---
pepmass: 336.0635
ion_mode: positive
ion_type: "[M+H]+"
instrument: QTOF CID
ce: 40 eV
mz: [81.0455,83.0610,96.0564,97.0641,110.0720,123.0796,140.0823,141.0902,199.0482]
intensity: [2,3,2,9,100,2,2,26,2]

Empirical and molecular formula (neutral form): C12H12F3N3O3S. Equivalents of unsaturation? 7. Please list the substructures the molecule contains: alcohol, sulfonamide, benzene ring, pyrazole, aryl fluoride. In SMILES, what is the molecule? Cc1cc(NS(=O)(=O)c2cc(F)c(F)c(F)c2)nn1CCO. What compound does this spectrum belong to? 3,4,5-trifluoro-N-[1-(2-hydroxyethyl)-5-methyl-1H-pyrazol-3-yl]benzene-1-sulfonamide.
